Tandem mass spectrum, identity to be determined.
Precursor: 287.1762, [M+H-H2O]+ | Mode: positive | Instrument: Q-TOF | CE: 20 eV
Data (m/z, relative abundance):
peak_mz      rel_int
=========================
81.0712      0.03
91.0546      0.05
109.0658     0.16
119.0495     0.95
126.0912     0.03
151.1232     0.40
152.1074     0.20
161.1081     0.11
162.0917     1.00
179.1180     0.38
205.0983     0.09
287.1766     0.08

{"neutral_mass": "304.1787", "precursor_ion": "C17H23N2O2+", "fragments": "179.1180 C10H15N2O+; 162.0917 C10H12NO+; 152.1074 C9H14NO+; 151.1232 C9H15N2+; 119.0495 C8H7O+", "formula": "C17H24N2O3", "rdbe": "7", "groups": "amide, alcohol, benzene ring", "smiles": "C(CNC(=O)CC1(O)CCCC1)NC(=O)c1cccc(C)c1"}
